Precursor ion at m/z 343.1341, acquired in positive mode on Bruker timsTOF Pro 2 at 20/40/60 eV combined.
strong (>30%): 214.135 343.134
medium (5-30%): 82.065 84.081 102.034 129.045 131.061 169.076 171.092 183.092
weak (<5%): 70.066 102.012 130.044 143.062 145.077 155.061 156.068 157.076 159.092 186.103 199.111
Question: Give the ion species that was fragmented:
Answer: [M+H]+
Question: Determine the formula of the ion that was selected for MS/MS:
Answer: C16H19N6OS+
Question: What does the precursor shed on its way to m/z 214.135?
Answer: C3H3N3OS
Question: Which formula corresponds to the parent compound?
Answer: C16H18N6OS
Question: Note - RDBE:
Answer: 11
Question: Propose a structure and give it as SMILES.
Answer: N#Cc1ccc(N2CCCN(CC(=O)Nc3nncs3)CC2)cc1
